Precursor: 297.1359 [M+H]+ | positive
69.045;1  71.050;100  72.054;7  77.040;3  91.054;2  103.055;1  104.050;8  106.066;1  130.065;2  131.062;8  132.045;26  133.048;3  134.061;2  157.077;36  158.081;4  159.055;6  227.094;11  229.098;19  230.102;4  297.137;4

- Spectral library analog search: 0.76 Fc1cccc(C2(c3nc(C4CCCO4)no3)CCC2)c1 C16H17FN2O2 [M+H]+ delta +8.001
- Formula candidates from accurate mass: C13H17FN4O3 (+0.5 ppm), C8H21ClN8S (-4.1 ppm), C16H16N4O2 (+4.4 ppm), C13H20N4O2S (-7.0 ppm), C13H17F5N2 (-8.7 ppm); 30 CHNOPSFCl formulas within 10 ppm
- Which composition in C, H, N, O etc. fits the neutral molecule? C16H16N4O2
- List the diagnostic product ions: 77.040 = phenyl
- Name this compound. 3-(oxolan-2-yl)-5-[phenyl(1H-pyrazol-1-yl)methyl]-1,2,4-oxadiazole
- Canonical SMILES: c1ccc(C(c2nc(C3CCCO3)no2)n2cccn2)cc1
- Which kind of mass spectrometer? Bruker timsTOF Pro 2
- Energy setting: stepped 20/40/60 eV
